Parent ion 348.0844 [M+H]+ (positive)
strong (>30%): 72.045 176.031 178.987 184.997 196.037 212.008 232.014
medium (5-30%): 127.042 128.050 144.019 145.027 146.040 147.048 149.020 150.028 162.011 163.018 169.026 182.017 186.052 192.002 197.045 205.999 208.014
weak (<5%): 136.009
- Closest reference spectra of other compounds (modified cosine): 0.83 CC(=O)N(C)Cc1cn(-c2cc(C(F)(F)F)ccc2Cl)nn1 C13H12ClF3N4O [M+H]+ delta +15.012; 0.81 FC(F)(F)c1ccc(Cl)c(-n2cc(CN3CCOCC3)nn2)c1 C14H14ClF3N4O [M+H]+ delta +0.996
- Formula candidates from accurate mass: C16H14F5NS (+1.2 ppm), C13H13ClF3N5O (+3.0 ppm), C12H13F3N5O2P (+3.5 ppm), C10H17ClF3N5OS (-6.7 ppm), C10H13F4N3O6 (+8.9 ppm); 97 CHNOPSFCl formulas within 10 ppm
- Neutral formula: C13H13ClF3N5O
- Assigned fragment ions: 197.045 C10H5N4O+, 178.987 C7H3ClF3+, 72.045 C3H6NO+
- Structure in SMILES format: CN(C)C(=O)NCc1cn(-c2cc(C(F)(F)F)ccc2Cl)nn1
- MS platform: Bruker timsTOF Pro 2
- CE: 60 eV
- CCS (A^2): 178.0
